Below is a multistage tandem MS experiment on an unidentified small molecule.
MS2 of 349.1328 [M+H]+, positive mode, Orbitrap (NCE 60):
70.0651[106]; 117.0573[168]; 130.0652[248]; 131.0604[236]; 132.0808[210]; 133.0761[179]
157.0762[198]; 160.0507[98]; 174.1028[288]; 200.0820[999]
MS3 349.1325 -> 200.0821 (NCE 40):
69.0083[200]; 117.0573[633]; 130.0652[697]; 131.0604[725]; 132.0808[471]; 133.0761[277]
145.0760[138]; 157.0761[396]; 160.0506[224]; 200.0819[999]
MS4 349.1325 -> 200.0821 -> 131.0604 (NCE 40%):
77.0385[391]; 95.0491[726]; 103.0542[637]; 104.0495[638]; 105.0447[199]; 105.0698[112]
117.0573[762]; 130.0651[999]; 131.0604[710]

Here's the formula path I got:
C16H21N4O3S+ -(C5H11NO2S)-> C11H10N3O+
Which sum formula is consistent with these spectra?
C16H20N4O3S
Putative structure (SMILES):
Cc1cc(NC(=O)NC2(C)CCS(=O)(=O)C2)nn1-c1ccccc1
